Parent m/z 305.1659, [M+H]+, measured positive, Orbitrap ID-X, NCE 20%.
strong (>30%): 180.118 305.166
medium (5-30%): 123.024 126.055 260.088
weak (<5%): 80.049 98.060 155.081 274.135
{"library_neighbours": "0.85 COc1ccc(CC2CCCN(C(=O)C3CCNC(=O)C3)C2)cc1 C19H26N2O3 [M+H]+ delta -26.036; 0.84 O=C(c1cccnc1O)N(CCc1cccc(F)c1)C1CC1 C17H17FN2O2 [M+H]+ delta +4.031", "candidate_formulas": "C17H21FN2O2 (-0.3 ppm), C12H22ClFN6 (+2.5 ppm), C14H22F2N2O3 (-4.0 ppm); 14 CHNOPSFCl formulas within 5 ppm", "formula": "C17H21FN2O2", "fragments": "274.135 C17H19FO2+, 180.118 C11H15FN+, 126.055 C6H8NO2+, 98.060 C5H8NO+", "smiles": "c1(CC2CCN(C(=O)C3CCNC(=O)C3)C2)ccc(F)cc1"}
